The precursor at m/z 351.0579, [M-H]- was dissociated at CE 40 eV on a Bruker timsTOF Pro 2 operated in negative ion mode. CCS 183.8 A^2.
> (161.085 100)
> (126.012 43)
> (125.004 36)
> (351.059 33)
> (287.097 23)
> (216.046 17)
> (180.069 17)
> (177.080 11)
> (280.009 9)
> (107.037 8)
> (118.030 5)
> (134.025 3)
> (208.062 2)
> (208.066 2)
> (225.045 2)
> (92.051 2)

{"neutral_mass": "352.0648", "formula": "C16H17ClN2O3S", "smiles": "c1cc(Cl)ccc1NS(=O)(=O)c1ccc(NC(=O)CCC)cc1"}
